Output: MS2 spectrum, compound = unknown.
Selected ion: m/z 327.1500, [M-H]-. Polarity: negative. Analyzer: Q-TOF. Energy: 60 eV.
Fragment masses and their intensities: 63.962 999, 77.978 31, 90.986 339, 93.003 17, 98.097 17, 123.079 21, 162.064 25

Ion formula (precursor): C14H23N4O3S-
Propose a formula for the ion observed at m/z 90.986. C2H3O2S-
How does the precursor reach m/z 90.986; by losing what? C12H20N4O
Which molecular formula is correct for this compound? C14H24N4O3S
Double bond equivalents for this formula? 5
Proposed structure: CC1CN(C(=O)Nc2cn(C)nc2C(C)C)CCS(=O)(=O)C1
Title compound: 6-methyl-N-[1-methyl-3-(propan-2-yl)-1H-pyrazol-4-yl]-1,1-dioxo-1lambda6,4-thiazepane-4-carboxamide
